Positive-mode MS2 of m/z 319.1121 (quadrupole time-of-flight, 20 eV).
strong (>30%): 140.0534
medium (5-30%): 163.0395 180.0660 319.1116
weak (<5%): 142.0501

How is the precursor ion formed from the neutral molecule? [M+H]+. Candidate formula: C16H18N2O3S. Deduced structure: CCC(C)(NC(=O)c1cccc2c1OCCO2)c1nccs1.
